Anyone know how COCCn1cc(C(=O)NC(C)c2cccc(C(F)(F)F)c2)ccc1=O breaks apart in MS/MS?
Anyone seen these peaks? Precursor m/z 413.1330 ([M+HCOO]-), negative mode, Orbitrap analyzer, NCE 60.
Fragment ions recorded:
strong (>30%): 44.998 92.050 94.029 120.045 145.026
medium (5-30%): 41.998 93.034 138.055 199.024 214.048
